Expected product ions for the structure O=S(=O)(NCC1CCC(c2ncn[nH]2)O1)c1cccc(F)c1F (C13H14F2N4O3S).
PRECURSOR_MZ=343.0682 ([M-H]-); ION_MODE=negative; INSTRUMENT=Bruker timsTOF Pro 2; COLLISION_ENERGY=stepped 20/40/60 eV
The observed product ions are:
LARGE [over 30%]	191.9938 [C6H4F2NO2S-],343.0680 [C13H13F2N4O3S-]
MEDIUM [5 to 30%]	77.9647 [NO2S-],95.0295 [C6H4F-],108.0560 [C5H6N3-],113.0203 [C6H3F2-],128.0316,158.9918 [C6H4FO2S-],171.9869 [C6H3FNO2S-],176.9826 [C6H3F2O2S-],234.0044 [C8H6F2NO3S-],323.0619 [C13H12FN4O3S-],325.0565 [C13H11F2N4O2S-]
SMALL [up to 5%]	93.0138 [C6H2F-],174.9866,189.9983
CCS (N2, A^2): 169.3
